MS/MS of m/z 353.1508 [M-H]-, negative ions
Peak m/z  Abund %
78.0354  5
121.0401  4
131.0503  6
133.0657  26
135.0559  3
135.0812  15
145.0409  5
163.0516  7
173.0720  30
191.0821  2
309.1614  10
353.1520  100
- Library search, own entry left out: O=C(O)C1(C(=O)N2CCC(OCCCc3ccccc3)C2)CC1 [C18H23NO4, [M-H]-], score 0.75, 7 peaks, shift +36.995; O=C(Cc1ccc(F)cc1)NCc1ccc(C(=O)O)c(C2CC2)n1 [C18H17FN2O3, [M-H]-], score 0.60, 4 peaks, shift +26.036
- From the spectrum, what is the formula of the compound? C20H22N2O4
- So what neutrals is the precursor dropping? CO2 (carbon dioxide) to 309.1614
- Resolved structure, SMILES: O=C(O)c1ccc(C(=O)N2CCC(OCCCc3ccccc3)C2)cn1
- Instrument: Bruker timsTOF Pro 2
- CE: stepped 20/40/60 eV
- Collision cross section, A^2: 190.0
